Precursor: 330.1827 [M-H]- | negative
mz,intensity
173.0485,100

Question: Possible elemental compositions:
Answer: C10H27ClFN7O2 (+0.3 ppm), C18H25N3O3 (+1.2 ppm), C14H29F3NO2P (+3.6 ppm), C13H26ClN7O (+3.7 ppm), C12H26N7O2P (+4.3 ppm); 13 CHNOPSFCl formulas within 5 ppm
Question: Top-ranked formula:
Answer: C18H25N3O3
Question: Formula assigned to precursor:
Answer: C18H24N3O3-
Question: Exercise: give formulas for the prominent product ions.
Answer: 173.0485 C10H7NO2-
Question: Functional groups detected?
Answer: lactam, urea, benzene ring, piperazine
Question: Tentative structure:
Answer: CCOc1ccc(C2CC2NC(=O)N2CC(=O)N(C)C(C)C2)cc1
Question: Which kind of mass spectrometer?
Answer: Orbitrap ID-X
Question: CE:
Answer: 30% (normalized)
